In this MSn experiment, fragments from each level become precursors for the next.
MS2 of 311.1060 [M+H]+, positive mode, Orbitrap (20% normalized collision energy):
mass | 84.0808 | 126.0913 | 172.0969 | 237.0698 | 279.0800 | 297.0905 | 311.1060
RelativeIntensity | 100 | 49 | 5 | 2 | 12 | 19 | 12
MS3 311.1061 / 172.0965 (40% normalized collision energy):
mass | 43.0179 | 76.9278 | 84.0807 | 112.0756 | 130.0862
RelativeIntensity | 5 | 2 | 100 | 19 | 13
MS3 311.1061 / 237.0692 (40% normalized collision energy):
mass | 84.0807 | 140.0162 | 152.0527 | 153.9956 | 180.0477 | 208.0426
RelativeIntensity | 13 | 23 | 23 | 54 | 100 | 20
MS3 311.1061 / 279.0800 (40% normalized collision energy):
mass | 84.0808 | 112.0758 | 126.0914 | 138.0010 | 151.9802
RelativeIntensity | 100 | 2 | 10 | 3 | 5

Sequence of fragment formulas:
C14H19N2O4S+, minus C3H6O2 gives C11H13N2O2S+
C14H19N2O4S+, minus CH4O gives C13H15N2O3S+
FORMULA	C14H18N2O4S
SMILES	COC(=O)c1csc(NC(=O)C2(C)CCN(C(C)=O)C2)c1
